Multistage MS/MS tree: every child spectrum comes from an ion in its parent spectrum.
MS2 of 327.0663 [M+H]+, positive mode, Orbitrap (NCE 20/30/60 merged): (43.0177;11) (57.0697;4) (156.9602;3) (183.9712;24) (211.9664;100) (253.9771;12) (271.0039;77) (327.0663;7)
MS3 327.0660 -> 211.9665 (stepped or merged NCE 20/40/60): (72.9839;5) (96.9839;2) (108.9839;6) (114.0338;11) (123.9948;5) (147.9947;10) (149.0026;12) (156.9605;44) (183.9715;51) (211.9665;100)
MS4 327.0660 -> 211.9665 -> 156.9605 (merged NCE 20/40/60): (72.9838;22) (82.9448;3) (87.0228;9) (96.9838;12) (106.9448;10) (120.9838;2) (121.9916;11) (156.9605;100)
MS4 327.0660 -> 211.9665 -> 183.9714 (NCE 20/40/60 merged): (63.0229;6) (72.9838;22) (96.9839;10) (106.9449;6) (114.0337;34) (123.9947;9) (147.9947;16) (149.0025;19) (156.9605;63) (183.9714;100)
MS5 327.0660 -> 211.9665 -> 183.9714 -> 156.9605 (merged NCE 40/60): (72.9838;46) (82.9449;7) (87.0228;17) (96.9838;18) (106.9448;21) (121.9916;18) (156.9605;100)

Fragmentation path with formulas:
C15H17Cl2N2O2+ -(C6H13NO)-> C9H4Cl2NO+ -(C2HNO)-> C7H3Cl2+
C15H17Cl2N2O2+ -(C6H13NO)-> C9H4Cl2NO+ -(CO)-> C8H4Cl2N+ -(CHN)-> C7H3Cl2+
{"formula": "C15H16Cl2N2O2", "smiles": "Cc1onc(-c2c(Cl)cccc2Cl)c1C(=O)NC(C)(C)C", "name": "N-tert-butyl-3-(2,6-dichlorophenyl)-5-methyl-1,2-oxazole-4-carboxamide"}
